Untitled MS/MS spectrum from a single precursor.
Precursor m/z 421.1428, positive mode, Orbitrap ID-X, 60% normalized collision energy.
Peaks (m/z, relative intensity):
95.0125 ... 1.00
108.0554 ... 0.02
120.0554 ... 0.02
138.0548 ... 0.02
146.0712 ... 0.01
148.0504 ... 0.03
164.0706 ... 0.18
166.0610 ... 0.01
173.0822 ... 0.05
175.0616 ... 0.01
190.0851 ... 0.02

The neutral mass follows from [M+H]+ as 421.1428 - 1.0073 = 420.1355 Da.
103 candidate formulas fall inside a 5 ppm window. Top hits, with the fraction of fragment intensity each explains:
C23H21ClN4O2 +0.5 ppm, 100%
C18H18F2N6O4 -0.6 ppm, 100%
C21H17FN6O3 +2.2 ppm, 100%
Fragment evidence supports C21H17FN6O3 and C23H21ClN4O2 equally; accepted formula C21H17FN6O3 at +2.2 ppm with RDBE 16.
Top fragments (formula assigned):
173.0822 C9H9N4+, loss of C12H9FN2O3
164.0706 C9H10NO2+, loss of C12H8FN5O
95.0125 C5H3O2+, loss of C16H15FN6O
Suggested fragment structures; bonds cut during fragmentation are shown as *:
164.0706 *CCN(CC*)C(=O)c1ccco1
95.0125 *C(=O)c1ccco1
Formula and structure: C21H17FN6O3; c1cccc(-c2noc(-c3cncnc3N3CCN(C(=O)c4ccco4)CC3)n2)c1F
